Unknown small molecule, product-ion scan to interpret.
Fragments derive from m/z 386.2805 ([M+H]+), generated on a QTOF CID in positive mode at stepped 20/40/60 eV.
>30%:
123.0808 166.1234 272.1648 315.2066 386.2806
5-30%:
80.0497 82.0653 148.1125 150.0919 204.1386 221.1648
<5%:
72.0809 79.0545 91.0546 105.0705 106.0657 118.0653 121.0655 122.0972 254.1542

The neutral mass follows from [M+H]+ as 386.2805 - 1.0073 = 385.2732 Da.
23 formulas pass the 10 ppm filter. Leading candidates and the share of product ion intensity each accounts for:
C23H35N3O2 +0.8 ppm, 100%
C20H36FN3O3 -2.2 ppm, 66%
C21H40NO3P -3.5 ppm, 63%
C16H32FN9O +4.8 ppm, 100%
C20H39N3O2S -8.0 ppm, 66%
Parsimony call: C23H35N3O2 (+0.8 ppm, RDBE 8) beats C16H32FN9O, which covers the fragments equally but needs more heteroatom kinds.
Interpreting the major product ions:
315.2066 C19H27N2O2+, loss of pyrrolidine (C4H9N)
272.1648 C17H22NO2+, loss of C6H14N2
221.1648 C13H21N2O+, loss of C10H15NO
166.1234 C10H16NO+, loss of C13H20N2O
150.0919 C9H12NO+, loss of C14H24N2O
148.1125 C10H14N+, loss of C13H22N2O2
123.0808 C8H11O+, loss of C15H25N3O
Final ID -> COc1cccc(C(CNC(=O)C2CCCC23CCNCC3)N2CCCC2)c1 | C23H35N3O2
